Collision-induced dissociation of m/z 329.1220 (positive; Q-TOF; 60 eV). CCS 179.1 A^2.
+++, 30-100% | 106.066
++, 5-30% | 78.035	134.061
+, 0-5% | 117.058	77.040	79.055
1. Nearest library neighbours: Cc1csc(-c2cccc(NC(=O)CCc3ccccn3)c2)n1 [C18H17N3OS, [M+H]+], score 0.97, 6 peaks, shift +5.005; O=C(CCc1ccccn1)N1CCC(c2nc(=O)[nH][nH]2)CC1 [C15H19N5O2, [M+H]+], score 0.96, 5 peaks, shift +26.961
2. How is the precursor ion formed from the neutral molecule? [M+H]+
3. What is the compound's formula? C17H14F2N4O
4. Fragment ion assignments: 134.061 C8H8NO+
5. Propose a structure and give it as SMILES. O=C(CCc1ccccn1)Nc1cc(-c2cccc(F)c2F)n[nH]1
6. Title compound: N-[3-(2,3-difluorophenyl)-1H-pyrazol-5-yl]-3-(pyridin-2-yl)propanamide
